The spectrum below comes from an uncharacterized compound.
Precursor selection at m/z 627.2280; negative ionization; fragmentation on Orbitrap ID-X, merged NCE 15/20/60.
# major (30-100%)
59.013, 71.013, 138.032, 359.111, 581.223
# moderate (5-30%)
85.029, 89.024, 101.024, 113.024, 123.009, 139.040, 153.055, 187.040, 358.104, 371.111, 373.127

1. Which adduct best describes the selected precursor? [M+HCOO]-
2. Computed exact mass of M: 582.2312
3. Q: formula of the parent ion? C29H39O15-
4. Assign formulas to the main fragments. 581.223 C28H37O13-, 138.032 C7H6O3-, 59.013 C2H3O2-
5. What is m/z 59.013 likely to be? C2H3O2-
6. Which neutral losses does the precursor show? CH2O2 (formic acid from the adduct) to 581.223
7. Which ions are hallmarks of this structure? 59.013 = acetate or sugar cross-ring ion
8. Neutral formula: C28H38O13
9. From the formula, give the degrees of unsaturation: 10
10. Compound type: Lignans, neolignans and related compounds / Lignan glycosides
11. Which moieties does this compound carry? phenol, alcohol, methoxy, glycoside, benzene ring
12. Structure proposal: COc1cc(C2c3c(cc(OC)c(O)c3OC)CC(COC3OC(CO)C(O)C(O)C3O)C2CO)cc(OC)c1O
